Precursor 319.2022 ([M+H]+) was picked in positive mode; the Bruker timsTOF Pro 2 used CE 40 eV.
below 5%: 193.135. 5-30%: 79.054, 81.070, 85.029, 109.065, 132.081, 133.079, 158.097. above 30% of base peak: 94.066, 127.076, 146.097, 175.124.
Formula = C18H26N2O3
Smiles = O=C(CCC1CCCO1)N1CCC(O)(Cc2ccncc2)CC1
Name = 1-{4-hydroxy-4-[(pyridin-4-yl)methyl]piperidin-1-yl}-3-(oxolan-2-yl)propan-1-one
